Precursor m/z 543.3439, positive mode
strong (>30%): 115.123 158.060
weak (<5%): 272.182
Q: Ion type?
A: [2M+H]+
Q: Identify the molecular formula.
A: C16H21N3O
Q: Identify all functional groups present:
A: amide; tertiary amine; benzene ring; indole; piperazine
Q: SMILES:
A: O=C(c1c(C)[nH]c2ccccc12)N1CCN(C)CC1C
Q: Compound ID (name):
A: 3-(2,4-dimethylpiperazine-1-carbonyl)-2-methyl-1H-indole
Q: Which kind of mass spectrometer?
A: Bruker timsTOF Pro 2
Q: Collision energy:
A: 40 eV
Q: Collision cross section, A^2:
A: 235.8
